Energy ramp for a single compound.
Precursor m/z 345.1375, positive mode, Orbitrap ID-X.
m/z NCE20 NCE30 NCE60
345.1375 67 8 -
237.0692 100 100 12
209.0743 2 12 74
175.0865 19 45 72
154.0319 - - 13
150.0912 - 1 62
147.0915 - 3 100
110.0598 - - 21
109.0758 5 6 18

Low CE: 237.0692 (C11H13N2O2S+) most intense. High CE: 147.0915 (C9H11N2+) most intense.
Q: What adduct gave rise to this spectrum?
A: [M+H]+
Q: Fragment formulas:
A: 237.0692 C11H13N2O2S+, 209.0743 C10H13N2OS+, 175.0865 C10H11N2O+, 154.0319 C7H8NOS+, 147.0915 C9H11N2+, 109.0758 C6H9N2+
Q: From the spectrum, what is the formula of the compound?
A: C17H20N4O2S
Q: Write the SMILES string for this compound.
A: Cc1cccnc1NC(=O)CC1CSc2nc(C(C)C)cc(=O)n21
